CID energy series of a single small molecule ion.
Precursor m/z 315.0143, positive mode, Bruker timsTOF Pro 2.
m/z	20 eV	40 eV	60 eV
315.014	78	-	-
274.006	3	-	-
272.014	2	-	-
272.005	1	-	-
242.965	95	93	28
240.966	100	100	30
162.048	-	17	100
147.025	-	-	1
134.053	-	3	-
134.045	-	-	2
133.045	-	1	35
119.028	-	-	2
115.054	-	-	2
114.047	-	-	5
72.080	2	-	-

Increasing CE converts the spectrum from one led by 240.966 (C10H7BrFO+) to one led by 162.048 (C10H7FO+).
So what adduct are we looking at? [M+H]+
Fragmentation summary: 240.966 C10H7BrFO+, 162.048 C10H7FO+, 133.045 C9H6F+
What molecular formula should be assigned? C12H12BrFN2O2
Write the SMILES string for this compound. Fc1cc(Br)cc2c1OC1(C)CC2NC(=O)N1C
